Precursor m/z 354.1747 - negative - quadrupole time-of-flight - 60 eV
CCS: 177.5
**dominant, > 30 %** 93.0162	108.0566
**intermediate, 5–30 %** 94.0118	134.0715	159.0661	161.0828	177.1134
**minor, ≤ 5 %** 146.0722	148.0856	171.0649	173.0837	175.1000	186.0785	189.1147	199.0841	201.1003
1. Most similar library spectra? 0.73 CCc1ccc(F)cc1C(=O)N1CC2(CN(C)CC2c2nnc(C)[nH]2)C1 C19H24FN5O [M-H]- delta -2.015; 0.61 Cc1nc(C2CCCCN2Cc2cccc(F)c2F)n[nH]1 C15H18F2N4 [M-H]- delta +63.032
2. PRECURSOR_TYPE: [M-H]-
3. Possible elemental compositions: C16H23F2N5O2 (0.0 ppm), C16H31F2NOS2 (+1.3 ppm), C11H26FN7O3S (+5.0 ppm); 39 CHNOPSFCl formulas within 10 ppm
4. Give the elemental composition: C16H23F2N5O2
5. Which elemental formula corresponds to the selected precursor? C16H22F2N5O2-
6. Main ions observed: 161.0828 C8H9N4-; 159.0661 C8H7N4-; 108.0566 C5H6N3-; 94.0118 C2H2F2NO-; 93.0162 C3H3F2O-
7. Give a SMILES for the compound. Cc1nnc(C2CN(C)CC23CN(C(=O)C(F)(F)C2(O)CCC2)C3)[nH]1
